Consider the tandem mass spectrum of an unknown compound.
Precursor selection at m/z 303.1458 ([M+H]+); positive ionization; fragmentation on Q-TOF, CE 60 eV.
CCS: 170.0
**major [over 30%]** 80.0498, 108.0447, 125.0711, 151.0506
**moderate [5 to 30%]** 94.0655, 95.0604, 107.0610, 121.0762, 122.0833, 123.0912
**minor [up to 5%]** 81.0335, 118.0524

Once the [M+H]+ adduct is accounted for, M = 303.1458 - 1.0073 = 302.1385 Da.
We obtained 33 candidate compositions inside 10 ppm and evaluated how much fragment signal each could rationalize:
C12H19FN4O4 -1.7 ppm, 100%
C15H18N4O3 +2.1 ppm, 100%
C13H23N2O4P -3.4 ppm, 100%
C10H19ClN8O +4.9 ppm, 100%
C9H19N8O2P +5.5 ppm, 100%
Equal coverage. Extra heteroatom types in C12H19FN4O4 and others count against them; C15H18N4O3 stands (+2.1 ppm, RDBE 9).
My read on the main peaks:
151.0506 C7H7N2O2+, loss of C8H12N2O
125.0711 C6H9N2O+, loss of C9H10N2O2
108.0447 C6H6NO+, loss of C9H13N3O2
107.0610 C6H7N2+, loss of C9H12N2O3
80.0498 C5H6N+, loss of C10H13N3O3
Our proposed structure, Cc1ccc(O)c(NC(=O)C2CCOC2c2ccnn2C)n1, matches the formula C15H18N4O3.
